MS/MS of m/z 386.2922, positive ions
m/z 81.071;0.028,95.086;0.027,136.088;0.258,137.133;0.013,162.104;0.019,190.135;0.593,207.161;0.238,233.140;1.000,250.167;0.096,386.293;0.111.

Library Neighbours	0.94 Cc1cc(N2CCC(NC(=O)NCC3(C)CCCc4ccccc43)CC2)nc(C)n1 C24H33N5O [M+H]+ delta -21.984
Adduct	[M+H]+
Formula	C22H35N5O
Fragments	250.167 C12H20N5O+, 233.140 C12H17N4O+, 207.161 C11H19N4+, 190.135 C11H16N3+, 136.088 C7H10N3+
Name	1-[1-(6-ethylpyrimidin-4-yl)piperidin-4-yl]-3-{spiro[4.5]decan-6-yl}urea
Smiles	CCc1cc(N2CCC(NC(=O)NC3CCCCC34CCCC4)CC2)ncn1
Instrument	Bruker timsTOF Pro 2
Collision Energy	40 eV
Ccs	206.4
